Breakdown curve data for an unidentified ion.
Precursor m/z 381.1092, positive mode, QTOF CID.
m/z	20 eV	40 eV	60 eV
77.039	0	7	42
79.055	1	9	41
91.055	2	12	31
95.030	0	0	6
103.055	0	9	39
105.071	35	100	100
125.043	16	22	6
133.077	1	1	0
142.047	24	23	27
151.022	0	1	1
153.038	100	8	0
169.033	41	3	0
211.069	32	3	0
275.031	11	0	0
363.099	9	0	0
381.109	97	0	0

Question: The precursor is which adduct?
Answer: [M+H]+
Question: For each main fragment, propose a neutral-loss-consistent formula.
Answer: 211.069 C10H9F2N2O+; 142.047 C7H6F2N+; 103.055 C8H7+; 91.055 C7H7+; 77.039 C6H5+
Question: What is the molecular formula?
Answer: C18H18F2N2O3S
Question: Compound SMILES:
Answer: Cc1ccc(S(=O)(=O)NC2CCN(c3c(F)cccc3F)C2=O)c(C)c1
